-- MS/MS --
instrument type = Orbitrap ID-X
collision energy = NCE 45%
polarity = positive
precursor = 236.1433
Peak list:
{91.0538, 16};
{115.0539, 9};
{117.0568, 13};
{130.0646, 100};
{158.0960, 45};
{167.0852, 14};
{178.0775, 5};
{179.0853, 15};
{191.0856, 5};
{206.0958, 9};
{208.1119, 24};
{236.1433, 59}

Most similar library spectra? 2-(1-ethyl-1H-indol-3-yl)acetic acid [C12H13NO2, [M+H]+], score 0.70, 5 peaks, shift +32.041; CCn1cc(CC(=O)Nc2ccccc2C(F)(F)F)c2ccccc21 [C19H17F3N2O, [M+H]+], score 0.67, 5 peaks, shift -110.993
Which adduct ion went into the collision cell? [M+H-H2O]+
Neutral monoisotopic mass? 253.1467
Which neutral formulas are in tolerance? C17H19NO (-0.3 ppm), C7H17F2N7O (+1.3 ppm), C9H21ClFN5 (-1.4 ppm), C9H23N3O3S (+2.3 ppm), C12H19F4N (+4.8 ppm); 6 CHNOPSFCl formulas within 5 ppm
What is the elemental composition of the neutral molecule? C17H19NO
Proposed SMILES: OC(c1ccccc1)(c1ccccc1)C1CCCN1
